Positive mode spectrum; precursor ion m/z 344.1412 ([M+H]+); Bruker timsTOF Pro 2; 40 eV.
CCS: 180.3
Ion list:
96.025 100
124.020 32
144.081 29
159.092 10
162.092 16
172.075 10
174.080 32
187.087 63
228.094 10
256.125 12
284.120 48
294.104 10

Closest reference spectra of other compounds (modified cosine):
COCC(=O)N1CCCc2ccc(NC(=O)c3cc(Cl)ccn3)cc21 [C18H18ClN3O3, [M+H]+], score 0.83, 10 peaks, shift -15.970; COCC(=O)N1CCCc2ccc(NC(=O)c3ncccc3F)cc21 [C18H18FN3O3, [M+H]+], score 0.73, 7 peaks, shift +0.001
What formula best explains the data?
C18H18FN3O3
Ion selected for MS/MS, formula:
C18H19FN3O3+
Fragment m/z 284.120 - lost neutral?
C2H4O2
Tentative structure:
COCC(=O)N1CCCc2ccc(NC(=O)c3ccc(F)cn3)cc21
